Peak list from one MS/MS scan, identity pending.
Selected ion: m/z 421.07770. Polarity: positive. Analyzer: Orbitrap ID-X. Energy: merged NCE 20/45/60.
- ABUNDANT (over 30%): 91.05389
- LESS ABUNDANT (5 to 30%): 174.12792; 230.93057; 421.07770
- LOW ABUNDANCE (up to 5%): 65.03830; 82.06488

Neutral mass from [M+H]+: 421.07770 - 1.0073 = 420.0704 Da.
Allowing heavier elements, C19H21IN2O fits at +1.3 ppm (RDBE 10).
Annotated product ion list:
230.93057 C7H4IO+, loss of C12H18N2
174.12792 C12H16N+, loss of C7H6INO
91.05389 C7H7+, loss of C12H15IN2O; benzyl/tropylium
82.06488 C5H8N+, loss of C14H14INO
65.03830 C5H5+, loss of C14H17IN2O
Cleavage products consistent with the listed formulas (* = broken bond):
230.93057 *C(=O)c1ccc(I)cc1
174.12792 *C1CCN(Cc2ccccc2)CC1
91.05389 *Cc1ccccc1
82.06488 *C1CCN(*)CC1
Which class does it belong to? Benzylpiperidines
Compound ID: 4-IBP; molecular formula C19H21IN2O; SMILES O=C(NC1CCN(Cc2ccccc2)CC1)c1ccc(I)cc1
